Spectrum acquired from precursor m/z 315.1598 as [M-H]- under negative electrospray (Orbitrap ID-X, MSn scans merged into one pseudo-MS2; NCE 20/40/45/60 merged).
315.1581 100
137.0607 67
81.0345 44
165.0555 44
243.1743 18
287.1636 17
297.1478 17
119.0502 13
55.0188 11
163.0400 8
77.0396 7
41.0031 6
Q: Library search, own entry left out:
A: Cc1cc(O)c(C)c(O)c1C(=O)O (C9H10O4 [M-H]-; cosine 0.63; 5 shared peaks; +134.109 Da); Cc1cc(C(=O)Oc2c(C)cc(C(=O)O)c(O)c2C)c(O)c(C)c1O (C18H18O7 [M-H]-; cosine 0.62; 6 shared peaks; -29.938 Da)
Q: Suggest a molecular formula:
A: C19H24O4
Q: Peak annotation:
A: 297.1478 C19H21O3-; 287.1636 C18H23O3-; 243.1743 C17H23O-; 165.0555 C9H9O3-; 163.0400 C9H7O3-; 137.0607 C8H9O2-; 119.0502 C8H7O-; 55.0188 C3H3O-
Q: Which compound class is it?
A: Organooxygen compounds / Carbonyl compounds
Q: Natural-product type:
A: Polyketides / Aromatic polyketides
Q: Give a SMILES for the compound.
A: CCC(C)C=C(C)C=CC(=O)Cc1cc(O)c(C)c(O)c1C=O
Q: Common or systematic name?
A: 6-[(3E,5E,7S)-5,7-dimethyl-2-oxonona-3,5-dienyl]-2,4-dihydroxy-3-methylbenzaldehyde
Q: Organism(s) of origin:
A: Penicillium sclerotiorum, Aspergillus nidulans
